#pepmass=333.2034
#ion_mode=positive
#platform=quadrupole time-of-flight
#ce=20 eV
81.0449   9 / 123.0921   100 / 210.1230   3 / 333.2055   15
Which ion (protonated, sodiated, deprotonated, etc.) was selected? [M+H]+
Formulas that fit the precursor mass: C16H24N6O2 (+0.1 ppm), C18H27F3O2 (-0.6 ppm), C15H28N2O6 (+4.2 ppm), C16H26F6 (+6.8 ppm), C14H23F3N6 (+7.5 ppm); 25 CHNOPSFCl formulas within 10 ppm
Which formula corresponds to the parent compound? C16H24N6O2
SMILES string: CC(=O)NC1(c2nc(C)no2)CCN(Cc2cnn(C(C)C)c2)C1
